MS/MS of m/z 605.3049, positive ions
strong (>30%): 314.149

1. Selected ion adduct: [2M+Na]+
2. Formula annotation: C15H21N3O3
3. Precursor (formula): C30H42N6NaO6+
4. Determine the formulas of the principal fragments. 314.149 C15H21N3NaO3+
5. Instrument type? Bruker timsTOF Pro 2
6. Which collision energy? 20/40/60 eV combined
7. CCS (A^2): 241.2
